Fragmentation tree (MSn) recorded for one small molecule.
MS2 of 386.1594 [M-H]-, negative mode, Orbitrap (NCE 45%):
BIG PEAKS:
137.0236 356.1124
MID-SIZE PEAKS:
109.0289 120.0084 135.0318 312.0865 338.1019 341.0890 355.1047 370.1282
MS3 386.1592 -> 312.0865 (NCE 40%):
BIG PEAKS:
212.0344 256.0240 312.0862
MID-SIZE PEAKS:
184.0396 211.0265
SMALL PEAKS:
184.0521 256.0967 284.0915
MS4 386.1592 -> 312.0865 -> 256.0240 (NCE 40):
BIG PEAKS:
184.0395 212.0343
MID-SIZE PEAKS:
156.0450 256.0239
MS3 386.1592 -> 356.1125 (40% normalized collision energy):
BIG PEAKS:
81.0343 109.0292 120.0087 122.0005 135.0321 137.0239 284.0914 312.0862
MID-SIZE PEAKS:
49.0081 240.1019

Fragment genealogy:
C21H24NO6- -(C4H10O)-> C17H14NO5- -(C4H8)-> C13H6NO5-
C21H24NO6- -(C2H6)-> C19H18NO6-
- Formula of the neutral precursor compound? C21H25NO6
- Structure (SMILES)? O=C(OCC(C)C)c1ccc(NC(=O)c2cc(OC)c(OC)c(OC)c2)cc1
